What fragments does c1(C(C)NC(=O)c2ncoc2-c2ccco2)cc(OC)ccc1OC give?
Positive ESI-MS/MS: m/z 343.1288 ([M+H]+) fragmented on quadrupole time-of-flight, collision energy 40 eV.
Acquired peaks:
m/z       Int.
-------------------
77.0389   3
79.0546   5
103.0547  5
105.0707  20
106.0295  4
120.0574  5
135.0449  11
135.0814  11
150.0684  100
162.0194  20
165.0918  68
Collision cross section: 179.0
